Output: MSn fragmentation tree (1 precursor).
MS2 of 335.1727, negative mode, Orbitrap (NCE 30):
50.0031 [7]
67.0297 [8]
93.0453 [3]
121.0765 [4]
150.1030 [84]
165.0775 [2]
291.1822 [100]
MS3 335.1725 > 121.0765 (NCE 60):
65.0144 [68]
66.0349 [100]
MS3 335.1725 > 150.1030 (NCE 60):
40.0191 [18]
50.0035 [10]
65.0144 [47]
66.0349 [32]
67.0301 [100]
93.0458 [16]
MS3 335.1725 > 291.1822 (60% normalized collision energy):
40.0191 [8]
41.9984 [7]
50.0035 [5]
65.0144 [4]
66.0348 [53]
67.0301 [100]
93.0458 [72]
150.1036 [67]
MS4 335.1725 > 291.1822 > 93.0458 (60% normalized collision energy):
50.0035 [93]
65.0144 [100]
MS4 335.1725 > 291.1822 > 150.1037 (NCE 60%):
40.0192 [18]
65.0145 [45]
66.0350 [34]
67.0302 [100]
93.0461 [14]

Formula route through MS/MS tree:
C16H23N4O4- -(C9H14N2O4)-> C7H9N2-
C16H23N4O4- -(C8H11NO4)-> C8H12N3-
C16H23N4O4- -(CO2)-> C15H23N4O2- -(C10H18N2O2)-> C5H5N2-
C16H23N4O4- -(CO2)-> C15H23N4O2- -(C7H11NO2)-> C8H12N3-
adduct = [M-H]-
formula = C16H24N4O4
smiles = CC1CN(C(=O)N2CCC(n3ccc(C(=O)O)n3)CC2)CC(C)O1
